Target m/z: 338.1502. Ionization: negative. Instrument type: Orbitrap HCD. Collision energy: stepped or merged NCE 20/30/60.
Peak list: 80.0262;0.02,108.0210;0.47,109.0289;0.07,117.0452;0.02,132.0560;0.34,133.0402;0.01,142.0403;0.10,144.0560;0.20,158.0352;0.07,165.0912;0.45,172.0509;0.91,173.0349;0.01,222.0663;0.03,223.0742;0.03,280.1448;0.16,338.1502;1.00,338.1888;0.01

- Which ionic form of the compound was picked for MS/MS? [M-H]-
- Which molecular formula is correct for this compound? C19H21N3O3
- Groups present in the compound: amide; benzene ring; imidazole
- Compound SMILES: O(CC(=O)Nc1nc2ccccc2[nH]1)c1cccc(OCCCC)c1
- Molecule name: N-(1H-benzimidazol-2-yl)-2-(3-butoxyphenoxy)acetamide
